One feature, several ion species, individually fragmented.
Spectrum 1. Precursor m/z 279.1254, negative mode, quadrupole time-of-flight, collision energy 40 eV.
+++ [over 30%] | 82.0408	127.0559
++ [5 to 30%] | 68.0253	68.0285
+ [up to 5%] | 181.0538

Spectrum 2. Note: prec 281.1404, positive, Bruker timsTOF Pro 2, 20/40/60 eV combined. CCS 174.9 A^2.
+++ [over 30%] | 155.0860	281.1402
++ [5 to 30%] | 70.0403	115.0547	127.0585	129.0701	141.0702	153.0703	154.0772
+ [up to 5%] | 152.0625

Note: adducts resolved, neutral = 280.1327 from 279.1254 as [M-H]-, 280.1331 from 281.1404 as [M+H]+.
{"formula": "C16H16N4O", "fragments": "from the [M+H]+ precursor, 155.0860 C12H11+; 154.0772 C12H10+; 153.0703 C12H9+; 129.0701 C10H9+; 70.0403 C2H4N3+", "smiles": "CC(NC(=O)Cn1cncn1)c1ccc2ccccc2c1"}
